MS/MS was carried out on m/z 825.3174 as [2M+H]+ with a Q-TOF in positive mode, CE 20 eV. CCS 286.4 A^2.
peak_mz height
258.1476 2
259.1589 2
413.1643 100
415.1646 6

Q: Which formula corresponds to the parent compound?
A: C21H24N4O3S
Q: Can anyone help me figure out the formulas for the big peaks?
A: 413.1643 C21H25N4O3S+
Q: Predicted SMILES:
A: Cc1ccc(S(=O)(=O)N(CCC(=O)Nc2cnn(C)c2)c2ccc(C)cc2)cc1
